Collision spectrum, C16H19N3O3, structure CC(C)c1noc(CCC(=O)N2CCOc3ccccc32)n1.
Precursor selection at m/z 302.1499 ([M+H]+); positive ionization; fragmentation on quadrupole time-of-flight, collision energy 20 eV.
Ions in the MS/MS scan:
# Intense (30-100%)
125.0356; 167.0824
# Moderate (5-30%)
218.0811; 302.1506
# Faint (0-5%)
100.0398; 136.0766
Collision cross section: 172.2
